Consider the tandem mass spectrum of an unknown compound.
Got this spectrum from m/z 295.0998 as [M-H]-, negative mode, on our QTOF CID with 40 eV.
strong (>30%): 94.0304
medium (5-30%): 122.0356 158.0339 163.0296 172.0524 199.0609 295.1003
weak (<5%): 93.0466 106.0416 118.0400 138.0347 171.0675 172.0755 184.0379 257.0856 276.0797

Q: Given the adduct [M-H]-, what is the neutral mass? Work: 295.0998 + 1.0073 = 296.1071 Da.
Even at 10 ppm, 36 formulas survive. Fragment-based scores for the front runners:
C9H21N4O3PS -0.4 ppm, 94%
C16H13FN4O -0.9 ppm, 100%
C8H17FN6O3S +1.3 ppm, 97%
C8H15ClF2N8 -1.9 ppm, 93%
C10H20N2O6S +9.7 ppm, 95%
Taking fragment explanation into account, C16H13FN4O ranks highest (-0.9 ppm; RDBE 12).
Top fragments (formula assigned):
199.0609 C10H7N4O-, loss of C6H5F
184.0379 C9H4N4O-, loss of C7H8F
172.0524 C9H6N3O-, loss of C7H6FN
171.0675 C9H7N4-, loss of C7H5FO
122.0356 C5H4N3O-, loss of C11H8FN
106.0416 C5H4N3-, loss of C11H8FNO
Identified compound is 4-fluoro-N-[3-methyl-1-(pyridin-2-yl)-1H-pyrazol-5-yl]benzamide; C16H13FN4O; Cc1cc(NC(=O)c2ccc(F)cc2)n(-c2ccccn2)n1
